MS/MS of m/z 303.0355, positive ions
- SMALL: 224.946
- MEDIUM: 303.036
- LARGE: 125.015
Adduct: [M+H]+
Formula: C15H11ClN2OS
Fragments: 125.015 C7H6Cl+
Diagnostic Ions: 125.015 = chlorobenzyl
Rdbe: 11
Smiles: O=c1nc(SCc2cccc(Cl)c2)[nH]c2ccccc12
Instrument: Orbitrap ID-X
Collision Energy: NCE 20%
